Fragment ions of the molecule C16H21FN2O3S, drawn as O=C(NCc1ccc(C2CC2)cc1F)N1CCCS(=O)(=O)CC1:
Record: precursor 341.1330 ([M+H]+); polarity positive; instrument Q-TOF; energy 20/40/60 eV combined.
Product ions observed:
109.045 15 C7H6F+
121.033 27 C4H9O2S+
127.055 4
128.062 14 C10H8+
129.070 11
134.052 8 C9H7F+
149.077 100 C10H10F+
150.059 70 C5H12NO2S+
